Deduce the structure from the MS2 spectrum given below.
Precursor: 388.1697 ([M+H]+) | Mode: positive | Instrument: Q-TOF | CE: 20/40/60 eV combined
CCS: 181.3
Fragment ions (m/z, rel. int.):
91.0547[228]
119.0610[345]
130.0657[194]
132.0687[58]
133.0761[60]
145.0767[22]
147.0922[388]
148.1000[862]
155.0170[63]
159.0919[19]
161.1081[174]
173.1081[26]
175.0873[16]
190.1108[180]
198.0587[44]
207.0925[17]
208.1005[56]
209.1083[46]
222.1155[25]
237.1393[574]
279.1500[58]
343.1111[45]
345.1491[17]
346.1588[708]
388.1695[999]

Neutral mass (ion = [M+H]+): 388.1697 - 1.0073 = 387.1624 Da.
Mass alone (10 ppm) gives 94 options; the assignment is C20H25N3O3S, error +2.0 ppm, RDBE 10.
Explaining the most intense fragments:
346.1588 C18H24N3O2S+, loss of ketene (C2H2O)
237.1393 C16H17N2+, loss of C4H9NO3S
148.1000 C9H12N2+, loss of C11H14NO3S
147.0922 C9H11N2+, loss of C11H15NO3S
119.0610 C7H7N2+, loss of C13H19NO3S
The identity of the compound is CC(=O)N1CCCN(Cc2cccc(S(=O)(=O)N(C)C)c2)c2ccccc21, formula C20H25N3O3S.
